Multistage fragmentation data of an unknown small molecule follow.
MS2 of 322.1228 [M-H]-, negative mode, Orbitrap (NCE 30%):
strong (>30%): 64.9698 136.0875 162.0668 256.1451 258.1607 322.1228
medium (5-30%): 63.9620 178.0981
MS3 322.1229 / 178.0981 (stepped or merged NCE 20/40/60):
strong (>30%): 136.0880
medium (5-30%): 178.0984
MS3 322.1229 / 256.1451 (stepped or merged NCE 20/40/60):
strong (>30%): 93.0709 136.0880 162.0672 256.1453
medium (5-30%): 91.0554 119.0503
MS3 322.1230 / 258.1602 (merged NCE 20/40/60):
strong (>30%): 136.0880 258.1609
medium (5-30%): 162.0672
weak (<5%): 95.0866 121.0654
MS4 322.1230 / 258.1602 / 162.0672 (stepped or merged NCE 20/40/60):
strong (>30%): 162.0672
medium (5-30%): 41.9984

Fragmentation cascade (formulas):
C15H20N3O3S-, minus C6H8O2S gives C9H12N3O-
C15H20N3O3S-, minus H2O2S gives C15H18N3O-
C15H20N3O3S-, minus O2S gives C15H20N3O-, minus C7H12 gives C8H8N3O-
1. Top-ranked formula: C15H21N3O3S
2. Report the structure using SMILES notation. Cc1c(NC(=O)C2CC23CCS(=O)(=O)CC3)n[nH]c1C1CC1
